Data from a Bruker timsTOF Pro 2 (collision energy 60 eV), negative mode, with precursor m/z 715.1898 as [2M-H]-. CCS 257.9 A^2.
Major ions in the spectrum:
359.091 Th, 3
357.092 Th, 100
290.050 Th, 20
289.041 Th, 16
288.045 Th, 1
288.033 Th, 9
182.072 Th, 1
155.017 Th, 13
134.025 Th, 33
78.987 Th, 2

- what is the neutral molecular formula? C18H18N2O4S
- SMILES: CS(=O)(=O)c1cccc(C(=O)Nc2cccc(OCCCC#N)c2)c1
- Give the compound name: N-[3-(3-cyanopropoxy)phenyl]-3-methanesulfonylbenzamide
